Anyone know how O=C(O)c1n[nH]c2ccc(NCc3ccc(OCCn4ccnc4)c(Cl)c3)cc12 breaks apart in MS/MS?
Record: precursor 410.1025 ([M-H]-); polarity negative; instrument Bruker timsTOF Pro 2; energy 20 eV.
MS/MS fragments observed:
131.0488 [327]  132.0556 [196]  272.0593 [919]  366.1123 [1000]  410.1004 [578]
CCS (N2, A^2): 201.9
